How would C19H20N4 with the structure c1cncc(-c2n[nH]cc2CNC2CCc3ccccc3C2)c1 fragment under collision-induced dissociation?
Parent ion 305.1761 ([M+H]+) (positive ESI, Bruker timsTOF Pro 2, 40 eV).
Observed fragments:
91.0548 8 C7H7+
117.0577 51 C8H7N+
130.0659 11 C9H8N+
131.0860 23 C10H11+
132.0814 22 C9H10N+
146.0967 5 C10H12N+
158.0716 15 C9H8N3+
160.0874 100 C9H10N3+
Ion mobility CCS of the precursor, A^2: 167.8
